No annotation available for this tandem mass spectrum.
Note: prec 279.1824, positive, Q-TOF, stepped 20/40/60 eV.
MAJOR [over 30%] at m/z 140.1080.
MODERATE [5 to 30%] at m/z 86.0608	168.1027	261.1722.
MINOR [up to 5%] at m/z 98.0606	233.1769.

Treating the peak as [M+H]+ leaves a neutral of 279.1824 - 1.0073 = 278.1751 Da.
Filtering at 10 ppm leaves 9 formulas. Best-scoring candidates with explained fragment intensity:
C11H23FN4O3 -1.1 ppm, 100%
C12H27N2O3P -2.9 ppm, 91%
C14H22N4O2 +3.0 ppm, 100%
Parsimony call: C14H22N4O2 (+3.0 ppm, RDBE 6) beats C11H23FN4O3, which covers the fragments equally but needs more heteroatom kinds.
Product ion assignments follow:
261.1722 C14H21N4O+, loss of water (H2O)
168.1027 C9H14NO2+, loss of C5H9N3
140.1080 C8H14NO+, loss of C6H9N3O
98.0606 C5H8NO+, loss of C9H15N3O
86.0608 C4H8NO+, loss of C10H15N3O
Annotated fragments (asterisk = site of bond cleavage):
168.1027 *C(=O)C(C(C)C)N1CCCC1=O
140.1080 *C(C(C)C)N1CCCC1=O
86.0608 *N1CCCC1=O
Best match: Cc1cc(NC(=O)C(C(C)C)N2CCCC2=O)nn1C [C14H22N4O2]
